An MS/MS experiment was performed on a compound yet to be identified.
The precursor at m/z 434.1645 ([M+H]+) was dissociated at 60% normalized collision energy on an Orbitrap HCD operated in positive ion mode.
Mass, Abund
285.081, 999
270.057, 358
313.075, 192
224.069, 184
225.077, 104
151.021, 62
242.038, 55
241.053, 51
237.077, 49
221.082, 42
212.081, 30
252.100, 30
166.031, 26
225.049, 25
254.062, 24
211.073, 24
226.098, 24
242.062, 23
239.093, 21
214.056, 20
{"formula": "C23H23N5O2S", "smiles": "COc1ccccc1-n1ncc2c(C)nnc(SCC(=O)Nc3cccc(C)c3C)c21"}
